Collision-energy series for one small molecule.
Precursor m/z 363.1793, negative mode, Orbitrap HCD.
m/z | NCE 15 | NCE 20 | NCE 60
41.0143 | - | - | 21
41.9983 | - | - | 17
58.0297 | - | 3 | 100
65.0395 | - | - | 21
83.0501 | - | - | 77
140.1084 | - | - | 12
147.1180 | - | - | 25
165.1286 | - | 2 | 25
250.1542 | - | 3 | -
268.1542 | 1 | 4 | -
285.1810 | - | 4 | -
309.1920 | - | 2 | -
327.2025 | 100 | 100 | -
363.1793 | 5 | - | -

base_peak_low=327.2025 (C15H27N4O4-); base_peak_high=58.0297 (C2H4NO-)
Question: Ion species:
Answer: [M+Cl]-
Question: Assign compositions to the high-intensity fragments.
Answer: 327.2025 C15H27N4O4-, 165.1286 C11H17O-, 140.1084 C8H14NO-, 83.0501 C5H7O-, 58.0297 C2H4NO-, 41.9983 CNO-, 41.0143 CHN2-
Question: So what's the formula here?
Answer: C15H28N4O4
Question: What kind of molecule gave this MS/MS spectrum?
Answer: Amino acids, peptides, and analogues
Question: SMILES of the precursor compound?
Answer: CCC(CC)C(NC(C)=O)C1C(N=C(N)N)CC(C(=O)O)C1O
Question: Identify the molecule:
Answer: Peramivir
